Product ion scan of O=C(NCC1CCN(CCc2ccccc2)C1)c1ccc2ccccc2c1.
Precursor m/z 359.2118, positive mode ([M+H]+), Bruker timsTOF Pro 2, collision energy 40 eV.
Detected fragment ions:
359.212 4
188.143 5
186.128 4
174.128 3
155.049 100
141.070 4
127.055 19
105.070 16
